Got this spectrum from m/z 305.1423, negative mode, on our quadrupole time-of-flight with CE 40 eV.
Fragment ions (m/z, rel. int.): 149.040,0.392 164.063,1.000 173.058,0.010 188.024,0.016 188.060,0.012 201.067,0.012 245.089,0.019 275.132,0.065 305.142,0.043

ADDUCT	[M-H]-
FORMULA	C15H19FN4O2
SMILES	CCN1CCOCC1C(=O)Nc1nc2cc(F)ccc2n1C
NAME	4-ethyl-N-(5-fluoro-1-methyl-1H-1,3-benzodiazol-2-yl)morpholine-3-carboxamide
